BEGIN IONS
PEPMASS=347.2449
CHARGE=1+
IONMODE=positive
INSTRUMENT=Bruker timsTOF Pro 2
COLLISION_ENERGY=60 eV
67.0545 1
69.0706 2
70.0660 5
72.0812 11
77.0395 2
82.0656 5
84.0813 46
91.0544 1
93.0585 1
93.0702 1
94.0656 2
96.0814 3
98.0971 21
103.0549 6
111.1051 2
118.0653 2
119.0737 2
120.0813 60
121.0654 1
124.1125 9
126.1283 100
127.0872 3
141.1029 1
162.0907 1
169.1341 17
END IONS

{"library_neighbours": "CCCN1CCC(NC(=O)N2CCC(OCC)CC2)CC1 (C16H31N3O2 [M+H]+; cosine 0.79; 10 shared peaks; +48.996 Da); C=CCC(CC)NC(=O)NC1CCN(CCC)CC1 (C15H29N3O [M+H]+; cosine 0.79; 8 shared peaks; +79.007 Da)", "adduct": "[M+H]+", "candidate_formulas": "C19H30N4O2 (+2.2 ppm), C18H34O6 (+6.0 ppm), C15H26N10 (+9.9 ppm), C19H35FO2S (+9.9 ppm); 18 CHNOPSFCl formulas within 10 ppm", "formula": "C19H30N4O2", "fragments": "126.1283 C8H16N+, 120.0813 C8H10N+, 84.0813 C5H10N+", "diagnostic_ions": "84.0813 = tetrahydropyridinium (piperidine type)", "groups": "amide; tertiary amine; urea; benzene ring; piperidine", "smiles": "C(CC)N1CCC(NC(=O)NCCc2ccc(NC(C)=O)cc2)CC1"}
